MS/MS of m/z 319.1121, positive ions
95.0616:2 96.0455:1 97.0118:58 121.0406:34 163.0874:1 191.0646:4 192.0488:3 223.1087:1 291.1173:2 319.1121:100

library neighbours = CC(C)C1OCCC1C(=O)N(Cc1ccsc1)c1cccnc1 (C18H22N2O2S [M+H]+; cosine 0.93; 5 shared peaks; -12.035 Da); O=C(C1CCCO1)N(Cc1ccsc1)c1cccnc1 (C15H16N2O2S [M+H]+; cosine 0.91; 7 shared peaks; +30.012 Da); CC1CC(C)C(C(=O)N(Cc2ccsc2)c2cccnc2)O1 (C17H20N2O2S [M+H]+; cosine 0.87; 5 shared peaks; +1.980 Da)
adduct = [M+H]+
formula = C16H18N2O3S
name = rac-(2R,3R)-3-methyl-N-(pyridin-3-yl)-N-[(thiophen-3-yl)methyl]-1,4-dioxane-2-carboxamide
smiles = CC1OCCOC1C(=O)N(Cc1ccsc1)c1cccnc1
instrument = Bruker timsTOF Pro 2
collision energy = 20/40/60 eV combined
ccs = 175.3
